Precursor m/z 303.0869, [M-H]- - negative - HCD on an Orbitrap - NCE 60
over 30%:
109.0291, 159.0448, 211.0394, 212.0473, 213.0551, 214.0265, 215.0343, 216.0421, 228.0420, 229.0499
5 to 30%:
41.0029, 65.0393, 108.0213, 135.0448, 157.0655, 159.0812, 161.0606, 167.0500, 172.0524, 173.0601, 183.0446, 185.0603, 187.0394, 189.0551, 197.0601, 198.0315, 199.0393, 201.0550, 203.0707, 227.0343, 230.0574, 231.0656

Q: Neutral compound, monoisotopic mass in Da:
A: 304.0947
Q: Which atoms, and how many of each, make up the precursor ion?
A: C16H15O6-
Q: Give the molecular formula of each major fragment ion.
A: 229.0499 C13H9O4-, 216.0421 C12H8O4-, 215.0343 C12H7O4-, 213.0551 C13H9O3-, 212.0473 C13H8O3-, 211.0394 C13H7O3-, 159.0448 C10H7O2-, 109.0291 C6H5O2-
Q: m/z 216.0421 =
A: C12H8O4-
Q: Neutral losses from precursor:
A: C3H6O2 (C3H6O2 (methyl acetate or propionic acid)) to 229.0499; C4H8O2 (C4H8O2) to 215.0343
Q: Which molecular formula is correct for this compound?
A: C16H16O6
Q: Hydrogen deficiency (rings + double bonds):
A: 9
Q: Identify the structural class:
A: Organooxygen compounds / Ethers
Q: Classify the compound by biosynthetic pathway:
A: Shikimates and Phenylpropanoids > Isoflavonoids
Q: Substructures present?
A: phenol; alcohol; benzene ring
Q: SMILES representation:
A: OCC1(O)COc2cc(O)ccc2-c2cc(O)c(O)cc2C1
Q: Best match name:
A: (R)-7-(Hydroxymethyl)-7,8-dihydro-6H-dibenzo[b,d]oxocine-3,7,10,11-tetraol
